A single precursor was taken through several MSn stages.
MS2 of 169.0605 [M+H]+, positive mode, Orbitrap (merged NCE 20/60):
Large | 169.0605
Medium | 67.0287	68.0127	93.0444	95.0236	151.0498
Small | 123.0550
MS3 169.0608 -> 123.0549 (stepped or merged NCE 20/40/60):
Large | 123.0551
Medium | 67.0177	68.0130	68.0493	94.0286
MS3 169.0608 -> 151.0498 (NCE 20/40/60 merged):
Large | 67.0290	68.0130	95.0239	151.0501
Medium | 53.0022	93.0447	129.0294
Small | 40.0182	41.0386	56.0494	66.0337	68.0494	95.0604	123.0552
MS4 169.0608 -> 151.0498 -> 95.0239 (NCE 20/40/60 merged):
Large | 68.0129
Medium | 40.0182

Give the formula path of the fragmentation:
C7H9N2O3+ -(CH2O2)-> C6H7N2O+
C7H9N2O3+ -(H2O)-> C7H7N2O2+ -(C3H4O)-> C4H3N2O+
Provide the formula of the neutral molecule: C7H8N2O3. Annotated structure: c1c(C(=O)O)nn2c1OCCC2. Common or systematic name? 6,7-dihydro-5H-pyrazolo[5,1-b][1,3]oxazine-2-carboxylic acid.
